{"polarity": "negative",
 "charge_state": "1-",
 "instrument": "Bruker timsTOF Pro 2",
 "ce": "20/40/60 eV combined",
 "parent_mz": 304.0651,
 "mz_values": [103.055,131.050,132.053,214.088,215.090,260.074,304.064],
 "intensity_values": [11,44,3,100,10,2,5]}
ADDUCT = [M-H]-
FORMULA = C15H15NO4S
FRAGMENTS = 214.088 C13H12NO2-; 131.050 C9H7O-; 103.055 C8H7-
GROUPS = carboxylic acid; amide; thioether; benzene ring; furan
SMILES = Cc1c(C(=O)NC2(C(=O)O)CCSC2)oc2ccccc12
